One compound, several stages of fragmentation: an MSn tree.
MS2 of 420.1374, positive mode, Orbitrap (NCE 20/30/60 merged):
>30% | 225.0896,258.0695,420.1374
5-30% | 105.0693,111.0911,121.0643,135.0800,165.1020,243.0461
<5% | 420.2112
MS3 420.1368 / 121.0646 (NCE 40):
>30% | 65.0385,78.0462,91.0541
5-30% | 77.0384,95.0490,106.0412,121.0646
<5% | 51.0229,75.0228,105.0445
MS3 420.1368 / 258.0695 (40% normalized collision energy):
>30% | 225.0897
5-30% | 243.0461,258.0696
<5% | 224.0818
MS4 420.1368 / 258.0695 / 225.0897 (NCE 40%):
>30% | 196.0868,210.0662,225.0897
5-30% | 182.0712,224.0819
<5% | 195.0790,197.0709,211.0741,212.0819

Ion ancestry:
C23H22N3O3S+, minus C15H13N3O2S gives C8H9O+
C23H22N3O3S+, minus C10H10O2 gives C13H12N3OS+, minus HS gives C13H11N3O+
{"adduct": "[M+H]+", "formula": "C23H21N3O3S", "smiles": "COc1cccc(CCC(=O)Nc2ccc3c(c2)Sc2ncccc2C(=O)N3C)c1"}
